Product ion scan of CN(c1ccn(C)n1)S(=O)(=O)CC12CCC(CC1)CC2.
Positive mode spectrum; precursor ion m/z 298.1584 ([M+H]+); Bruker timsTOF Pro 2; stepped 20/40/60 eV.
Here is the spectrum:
INTENSE:
81.070,158.039,298.159
MODERATE:
67.055,79.054,97.064,110.072,112.087,123.117
Ion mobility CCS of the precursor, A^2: 171.1
